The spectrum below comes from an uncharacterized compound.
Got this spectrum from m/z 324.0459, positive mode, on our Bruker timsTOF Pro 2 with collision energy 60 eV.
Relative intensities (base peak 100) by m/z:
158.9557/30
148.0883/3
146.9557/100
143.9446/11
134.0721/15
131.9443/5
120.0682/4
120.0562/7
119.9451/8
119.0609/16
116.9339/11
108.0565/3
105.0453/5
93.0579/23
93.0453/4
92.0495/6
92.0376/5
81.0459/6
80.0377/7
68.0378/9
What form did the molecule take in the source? [M+H]+. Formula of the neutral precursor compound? C12H14BrN5O. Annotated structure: OCc1ccnc(NCC2(n3cc(Br)cn3)CC2)n1.
